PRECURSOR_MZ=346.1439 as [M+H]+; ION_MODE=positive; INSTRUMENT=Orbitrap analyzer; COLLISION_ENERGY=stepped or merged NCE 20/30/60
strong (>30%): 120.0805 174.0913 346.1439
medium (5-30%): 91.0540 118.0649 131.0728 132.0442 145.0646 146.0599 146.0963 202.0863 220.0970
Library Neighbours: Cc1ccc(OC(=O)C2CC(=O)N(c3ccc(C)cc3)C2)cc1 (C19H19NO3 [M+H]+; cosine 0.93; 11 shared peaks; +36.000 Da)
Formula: C22H19NO3
Fragments: 202.0863 C12H12NO2+; 174.0913 C11H12NO+; 146.0963 C10H12N+; 146.0599 C9H8NO+; 145.0646 C10H9O+; 132.0442 C8H6NO+; 120.0805 C8H10N+; 118.0649 C8H8N+
Smiles: Cc1ccc(N2CC(C(=O)Oc3cccc4ccccc34)CC2=O)cc1
